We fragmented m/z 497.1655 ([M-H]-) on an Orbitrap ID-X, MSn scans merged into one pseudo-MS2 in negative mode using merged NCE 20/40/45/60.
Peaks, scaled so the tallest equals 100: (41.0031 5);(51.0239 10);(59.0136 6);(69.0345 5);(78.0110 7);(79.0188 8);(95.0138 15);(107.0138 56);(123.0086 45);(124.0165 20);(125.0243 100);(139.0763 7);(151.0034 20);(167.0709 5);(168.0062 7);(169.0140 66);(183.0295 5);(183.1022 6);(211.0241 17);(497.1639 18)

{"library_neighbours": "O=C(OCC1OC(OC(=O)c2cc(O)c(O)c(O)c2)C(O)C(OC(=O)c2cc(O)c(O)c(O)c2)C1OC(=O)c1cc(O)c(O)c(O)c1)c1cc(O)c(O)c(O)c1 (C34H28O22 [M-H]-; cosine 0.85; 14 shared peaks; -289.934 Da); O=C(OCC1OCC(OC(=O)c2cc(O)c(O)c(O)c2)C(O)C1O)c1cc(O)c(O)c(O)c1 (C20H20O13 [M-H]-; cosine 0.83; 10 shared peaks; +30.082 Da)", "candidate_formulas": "C16H33ClF2N4O7S (+0.2 ppm), C12H32ClFN10O4S2 (+1.2 ppm), C23H30O12 (-1.9 ppm), C25H25ClF2N6O (-3.7 ppm); 198 CHNOPSFCl formulas within 5 ppm", "formula": "C23H30O12", "class": "Lipids and lipid-like molecules > Saccharolipids", "np_class": "Shikimates and Phenylpropanoids / Phenolic acids (C6-C1) / Gallotannins", "smiles": "C1CC(C(C)(C)O)CC=C1C(=O)OCC1OC(Oc2c(O)cc(C(=O)O)cc2O)C(O)C(O)C1O"}
